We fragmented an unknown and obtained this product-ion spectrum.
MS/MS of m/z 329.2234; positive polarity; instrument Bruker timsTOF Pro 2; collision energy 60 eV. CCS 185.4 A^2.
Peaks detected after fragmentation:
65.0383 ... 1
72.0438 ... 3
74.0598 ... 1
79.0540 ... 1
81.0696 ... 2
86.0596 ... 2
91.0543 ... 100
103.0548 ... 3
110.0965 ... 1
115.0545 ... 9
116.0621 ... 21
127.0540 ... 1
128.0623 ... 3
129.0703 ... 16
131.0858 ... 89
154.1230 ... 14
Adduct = [M+H]+
Formula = C20H28N2O2
Smiles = c1ccc2c(c1)C(NC(=O)CN1CCOC3CCCCC31)CCC2
